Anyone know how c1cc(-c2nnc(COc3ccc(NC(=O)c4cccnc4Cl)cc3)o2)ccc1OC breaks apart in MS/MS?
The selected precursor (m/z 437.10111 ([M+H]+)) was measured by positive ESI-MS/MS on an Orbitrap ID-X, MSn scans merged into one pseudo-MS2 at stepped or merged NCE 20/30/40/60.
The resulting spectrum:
abundant (30-100%): 135.04387 [C8H7O2+] / 189.06571 [C10H9N2O2+]. less abundant (5-30%): 51.02287 / 64.03064 [C5H4+] / 77.03847 [C6H5+] / 89.03844 [C7H5+] / 90.04628 [C7H6+] / 92.02556 / 95.04904 [C6H7O+] / 133.06466 / 190.07356 / 437.10083 [C22H18ClN4O4+].
